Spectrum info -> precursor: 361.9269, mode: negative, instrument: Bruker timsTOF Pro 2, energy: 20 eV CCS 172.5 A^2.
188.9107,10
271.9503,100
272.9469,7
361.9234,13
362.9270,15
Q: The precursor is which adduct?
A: [M-H]-
Q: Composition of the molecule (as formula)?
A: C12H11BrClNO3S
Q: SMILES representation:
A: O=C(NC1(C(=O)O)CCSC1)c1ccc(Br)cc1Cl
